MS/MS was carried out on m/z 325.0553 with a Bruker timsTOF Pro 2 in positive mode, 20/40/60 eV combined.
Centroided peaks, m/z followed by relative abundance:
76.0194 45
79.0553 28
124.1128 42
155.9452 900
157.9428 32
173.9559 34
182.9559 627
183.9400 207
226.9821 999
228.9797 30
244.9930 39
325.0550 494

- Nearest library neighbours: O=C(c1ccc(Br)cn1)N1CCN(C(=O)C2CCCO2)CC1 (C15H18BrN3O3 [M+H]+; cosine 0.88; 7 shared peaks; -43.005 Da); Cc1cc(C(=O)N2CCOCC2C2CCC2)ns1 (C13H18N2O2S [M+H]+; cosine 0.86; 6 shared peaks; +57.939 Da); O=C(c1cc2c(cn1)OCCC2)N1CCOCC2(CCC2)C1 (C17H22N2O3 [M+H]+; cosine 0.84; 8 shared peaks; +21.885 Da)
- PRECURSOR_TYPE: [M+H]+
- What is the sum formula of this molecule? C14H17BrN2O2
- Major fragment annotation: 226.9821 C8H8BrN2O+; 182.9559 C6H4BrN2+; 155.9452 C5H3BrN+
- Chemical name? 4-(3-bromopyridine-2-carbonyl)-octahydro-2H-1,4-benzoxazine
- Deduced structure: O=C(c1ncccc1Br)N1CCOC2CCCCC21
